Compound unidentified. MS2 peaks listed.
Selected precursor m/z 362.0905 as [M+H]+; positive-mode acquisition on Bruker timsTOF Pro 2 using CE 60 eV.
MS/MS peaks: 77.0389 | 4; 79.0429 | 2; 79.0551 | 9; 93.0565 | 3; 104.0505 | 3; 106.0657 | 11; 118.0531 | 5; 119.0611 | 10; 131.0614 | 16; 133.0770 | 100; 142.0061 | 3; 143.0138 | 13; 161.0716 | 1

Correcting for [M+H]+, the parent compound comes out at 362.0905 - 1.0073 = 361.0832 Da.
Mass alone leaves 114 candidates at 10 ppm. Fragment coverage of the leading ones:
C12H13F2N5O6 -0.5 ppm, 100%
C17H16ClN3O4 +0.8 ppm, 100%
C16H16N3O5P +1.3 ppm, 100%
C15H12FN5O5 +2.7 ppm, 100%
Explained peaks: C17H16ClN3O4 ties C12H13F2N5O6. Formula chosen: C17H16ClN3O4 (+0.8 ppm, RDBE 11).
Fragment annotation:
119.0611 C7H7N2+, loss of C10H10ClNO4
118.0531 C7H6N2+, loss of C10H11ClNO4
106.0657 C7H8N+, loss of C10H9ClN2O4
104.0505 C7H6N+, loss of C10H11ClN2O4
77.0389 C6H5+, loss of C11H12ClN3O4; phenyl
Verdict: O=C(O)COc1ccc(NC(=O)C2CCc3ncncc3C2)cc1Cl (formula C17H16ClN3O4).
